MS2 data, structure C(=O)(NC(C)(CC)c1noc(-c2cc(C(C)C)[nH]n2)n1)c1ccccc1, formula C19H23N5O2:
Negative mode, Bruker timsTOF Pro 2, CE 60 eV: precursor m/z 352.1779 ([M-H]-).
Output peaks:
77.040,6; 102.035,4; 109.077,5; 117.046,2; 118.040,3; 119.049,2; 134.071,5; 145.041,100; 183.080,8; 198.103,11
